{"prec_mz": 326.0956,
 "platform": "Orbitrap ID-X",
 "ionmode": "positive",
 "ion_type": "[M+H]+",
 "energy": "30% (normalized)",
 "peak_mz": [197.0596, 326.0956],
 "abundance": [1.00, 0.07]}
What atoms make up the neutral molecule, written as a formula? C17H15N3O2S. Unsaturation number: 12. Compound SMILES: CCc1nnc(NC(=O)c2ccc(Oc3ccccc3)cc2)s1.
